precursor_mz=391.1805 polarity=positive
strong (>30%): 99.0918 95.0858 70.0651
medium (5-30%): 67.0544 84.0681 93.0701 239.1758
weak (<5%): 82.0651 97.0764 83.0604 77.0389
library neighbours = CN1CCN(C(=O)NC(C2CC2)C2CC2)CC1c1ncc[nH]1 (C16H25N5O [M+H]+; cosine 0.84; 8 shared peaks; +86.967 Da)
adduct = [M+H]+
formula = C19H26N4O3S
smiles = O=C(C(O)C1CCCCC1)N1CCN(Cc2nc(-c3cccs3)no2)CC1
instrument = Bruker timsTOF Pro 2
collision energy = 60 eV
ccs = 193.0
